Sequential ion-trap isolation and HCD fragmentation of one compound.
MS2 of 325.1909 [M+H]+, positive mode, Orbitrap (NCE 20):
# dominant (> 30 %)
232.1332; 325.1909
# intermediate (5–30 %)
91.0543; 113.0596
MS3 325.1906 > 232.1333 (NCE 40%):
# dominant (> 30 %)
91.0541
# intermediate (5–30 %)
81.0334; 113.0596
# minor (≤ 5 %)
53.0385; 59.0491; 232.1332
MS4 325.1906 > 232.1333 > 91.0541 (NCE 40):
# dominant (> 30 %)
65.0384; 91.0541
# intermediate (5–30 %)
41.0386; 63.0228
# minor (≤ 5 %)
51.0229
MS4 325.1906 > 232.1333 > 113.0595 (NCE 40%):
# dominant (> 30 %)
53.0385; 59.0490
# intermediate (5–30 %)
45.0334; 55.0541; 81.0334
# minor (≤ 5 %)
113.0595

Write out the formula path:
C20H25N2O2+ -(C6H7N)-> C14H18NO2+ -(C7H11NO2)-> C7H7+
C20H25N2O2+ -(C6H7N)-> C14H18NO2+ -(C8H9N)-> C6H9O2+
Formula	C20H24N2O2
Smiles	COC(=O)C1(Nc2ccccc2)CCN(Cc2ccccc2)CC1
